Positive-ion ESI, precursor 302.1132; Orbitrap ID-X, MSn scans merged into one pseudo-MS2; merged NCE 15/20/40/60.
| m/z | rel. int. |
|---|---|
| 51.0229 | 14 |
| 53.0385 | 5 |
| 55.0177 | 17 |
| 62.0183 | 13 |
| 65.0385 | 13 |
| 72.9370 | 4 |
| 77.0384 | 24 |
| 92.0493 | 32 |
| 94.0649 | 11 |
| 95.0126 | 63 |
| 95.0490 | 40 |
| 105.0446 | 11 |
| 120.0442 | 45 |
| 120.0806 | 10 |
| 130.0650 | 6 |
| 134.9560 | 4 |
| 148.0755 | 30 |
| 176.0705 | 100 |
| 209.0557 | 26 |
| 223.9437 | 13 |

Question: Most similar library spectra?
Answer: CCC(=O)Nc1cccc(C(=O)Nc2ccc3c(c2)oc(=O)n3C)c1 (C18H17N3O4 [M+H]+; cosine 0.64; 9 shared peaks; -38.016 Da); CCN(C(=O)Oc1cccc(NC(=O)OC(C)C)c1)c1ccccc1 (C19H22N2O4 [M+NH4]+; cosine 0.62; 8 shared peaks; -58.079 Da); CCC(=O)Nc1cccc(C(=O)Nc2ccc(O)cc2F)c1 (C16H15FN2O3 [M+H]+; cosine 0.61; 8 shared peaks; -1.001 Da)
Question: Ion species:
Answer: [M+H]+
Question: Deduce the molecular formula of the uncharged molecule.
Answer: C15H15N3O4
Question: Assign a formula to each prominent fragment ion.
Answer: 176.0705 C10H10NO2+; 120.0442 C7H6NO+; 95.0126 C5H3O2+
Question: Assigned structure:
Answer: O=C(CCC(=O)Nc1ccccc1)NNC(=O)c1ccco1
